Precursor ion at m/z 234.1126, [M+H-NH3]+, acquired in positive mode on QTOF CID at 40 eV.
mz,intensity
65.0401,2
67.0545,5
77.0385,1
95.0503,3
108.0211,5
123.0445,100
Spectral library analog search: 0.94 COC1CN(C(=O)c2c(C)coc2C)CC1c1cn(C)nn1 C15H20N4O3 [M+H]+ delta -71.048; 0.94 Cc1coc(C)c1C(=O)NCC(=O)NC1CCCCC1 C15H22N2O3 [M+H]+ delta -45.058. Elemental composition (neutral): C13H18N2O3. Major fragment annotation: 123.0445 C7H7O2+; 108.0211 C6H4O2+; 67.0545 C5H7+. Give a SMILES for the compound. CCc1ccc(C(=O)N2CCCC(C(N)=O)C2)o1.
